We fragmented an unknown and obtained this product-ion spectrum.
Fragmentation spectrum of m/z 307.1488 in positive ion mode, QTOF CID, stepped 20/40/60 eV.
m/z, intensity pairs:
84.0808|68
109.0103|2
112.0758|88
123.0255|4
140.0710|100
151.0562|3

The [M+H]+ assignment implies a neutral mass of 307.1488 - 1.0073 = 306.1415 Da.
Taking C16H22N2O2S from the 33 candidates at 10 ppm (+4.3 ppm error, RDBE 7).
Explained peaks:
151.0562 C9H11S+, loss of C7H12N2O2
140.0710 C7H10NO2+, loss of C9H13NS
123.0255 C7H7S+, loss of C9H16N2O2
112.0758 C6H10NO+, loss of C10H13NOS
84.0808 C5H10N+, loss of C11H13NO2S; tetrahydropyridinium (piperidine type)
Output: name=2-(2-oxopiperidin-1-yl)-N-[2-(phenylsulfanyl)propyl]acetamide; formula=C16H22N2O2S; smiles=CC(CNC(=O)CN1CCCCC1=O)Sc1ccccc1
